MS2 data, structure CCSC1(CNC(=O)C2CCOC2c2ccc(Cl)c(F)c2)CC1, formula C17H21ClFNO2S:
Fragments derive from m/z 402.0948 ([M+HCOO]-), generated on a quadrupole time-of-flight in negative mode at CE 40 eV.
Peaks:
{"ions": [[102.039, 0.281], [136.076, 0.036], [169.024, 0.163], [170.064, 0.240], [171.001, 0.670], [195.008, 0.036], [196.009, 0.080], [196.980, 0.056], [197.017, 0.083], [198.097, 0.263], [212.029, 0.048], [298.049, 0.081], [326.077, 0.342], [327.085, 0.030], [328.058, 1.000], [356.085, 0.059]]}
Collision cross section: 191.3
